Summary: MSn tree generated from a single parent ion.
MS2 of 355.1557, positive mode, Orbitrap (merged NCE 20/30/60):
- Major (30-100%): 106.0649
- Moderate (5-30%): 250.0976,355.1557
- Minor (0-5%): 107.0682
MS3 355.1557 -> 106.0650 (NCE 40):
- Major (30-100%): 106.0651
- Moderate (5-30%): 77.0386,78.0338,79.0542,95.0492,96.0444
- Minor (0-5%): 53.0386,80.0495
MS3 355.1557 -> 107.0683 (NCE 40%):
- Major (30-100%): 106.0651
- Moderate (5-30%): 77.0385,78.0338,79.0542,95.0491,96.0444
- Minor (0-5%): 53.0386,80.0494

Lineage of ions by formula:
C22H19N4O+ -(C15H11N3O)-> C7H8N+
Which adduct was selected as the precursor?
[M+H]+
From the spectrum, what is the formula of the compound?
C22H18N4O
Tentative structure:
O=C(NCCc1ccncc1)c1cc(-c2ccccn2)nc2ccccc12
